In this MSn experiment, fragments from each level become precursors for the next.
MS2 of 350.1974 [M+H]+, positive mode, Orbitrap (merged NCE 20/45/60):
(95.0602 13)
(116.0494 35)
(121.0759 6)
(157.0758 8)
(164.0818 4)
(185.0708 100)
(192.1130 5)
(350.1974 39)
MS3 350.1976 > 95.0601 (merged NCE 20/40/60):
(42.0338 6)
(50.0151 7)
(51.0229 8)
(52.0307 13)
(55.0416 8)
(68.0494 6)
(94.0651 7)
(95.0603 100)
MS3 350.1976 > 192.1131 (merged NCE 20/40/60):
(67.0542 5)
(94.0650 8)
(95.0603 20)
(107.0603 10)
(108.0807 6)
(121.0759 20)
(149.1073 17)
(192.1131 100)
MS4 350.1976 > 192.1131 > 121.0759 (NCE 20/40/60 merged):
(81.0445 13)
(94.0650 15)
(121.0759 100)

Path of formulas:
C20H24N5O+ -(C15H17N3O)-> C5H7N2+
C20H24N5O+ -(C10H10N2)-> C10H14N3O+ -(C3H5NO)-> C7H9N2+
FORMULA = C20H23N5O
SMILES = C1(c2ccnn2C)CCN(C(=O)c2cc(-c3ccccc3)nn2C)CC1
NAME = 4-(1-methyl-1H-pyrazol-5-yl)-1-(1-methyl-3-phenyl-1H-pyrazole-5-carbonyl)piperidine
